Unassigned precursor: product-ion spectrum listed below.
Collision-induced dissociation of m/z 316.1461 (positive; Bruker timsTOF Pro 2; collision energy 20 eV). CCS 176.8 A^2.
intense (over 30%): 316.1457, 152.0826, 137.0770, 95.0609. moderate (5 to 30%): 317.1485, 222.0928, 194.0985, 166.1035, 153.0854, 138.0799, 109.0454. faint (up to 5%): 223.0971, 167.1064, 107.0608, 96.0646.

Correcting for [M+H]+, the parent compound comes out at 316.1461 - 1.0073 = 315.1388 Da.
Mass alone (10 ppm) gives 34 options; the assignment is C17H18FN3O2, error +1.6 ppm, RDBE 10.
Main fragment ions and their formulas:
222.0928 C12H13FNO2+, loss of C5H6N2
166.1035 C10H13FN+, loss of C7H6N2O2
137.0770 C9H10F+, loss of C8H9N3O2
109.0454 C7H6F+, loss of C10H13N3O2; fluorobenzyl
95.0609 C5H7N2+, loss of C12H12FNO2
Explained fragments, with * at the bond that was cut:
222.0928 *C(=O)CNC(=O)C(CC)c1ccc(F)cc1
137.0770 *C(CC)c1ccc(F)cc1
109.0454 *C(*)c1ccc(F)cc1
95.0609 *Nc1cccnc1
All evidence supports C17H18FN3O2 with the connectivity N(C(=O)CNC(=O)C(CC)c1ccc(F)cc1)c1cccnc1.
WARNING: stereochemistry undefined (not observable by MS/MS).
